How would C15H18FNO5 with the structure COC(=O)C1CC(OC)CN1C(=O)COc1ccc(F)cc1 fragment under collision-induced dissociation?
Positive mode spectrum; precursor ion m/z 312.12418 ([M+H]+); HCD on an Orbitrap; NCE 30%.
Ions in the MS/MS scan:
LARGE (> 30 %) at m/z 100.07549, 125.03950, 192.08173, 224.10813, 252.10285.
MEDIUM (5–30 %) at m/z 68.04927, 72.04419, 80.04927, 86.05982, 144.10169, 163.05522, 172.09667.
